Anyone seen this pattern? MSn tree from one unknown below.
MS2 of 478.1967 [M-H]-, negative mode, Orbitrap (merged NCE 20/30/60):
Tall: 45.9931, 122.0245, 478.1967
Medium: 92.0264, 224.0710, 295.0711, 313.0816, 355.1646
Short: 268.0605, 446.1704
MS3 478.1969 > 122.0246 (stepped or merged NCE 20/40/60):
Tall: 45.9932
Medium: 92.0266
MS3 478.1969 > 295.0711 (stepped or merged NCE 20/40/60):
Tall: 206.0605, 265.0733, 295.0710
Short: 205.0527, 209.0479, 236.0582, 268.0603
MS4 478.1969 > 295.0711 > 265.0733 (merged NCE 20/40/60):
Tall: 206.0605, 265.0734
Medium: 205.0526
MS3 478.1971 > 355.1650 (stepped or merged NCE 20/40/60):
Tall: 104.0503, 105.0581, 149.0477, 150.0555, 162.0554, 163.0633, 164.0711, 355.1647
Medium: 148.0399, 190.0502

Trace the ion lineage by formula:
C26H28N3O6- -(C20H24N2O4)-> C6H4NO2-
C26H28N3O6- -(C10H17NO2)-> C16H11N2O4- -(NO)-> C16H11NO3-
C26H28N3O6- -(C6H5NO2)-> C20H23N2O4-
FORMULA: C26H29N3O6
SMILES: COC(=O)C1=C(C)NC(C)=C(C(=O)OCCN(C)Cc2ccccc2)C1c1cccc([N+](=O)[O-])c1
NAME: Nicardipine
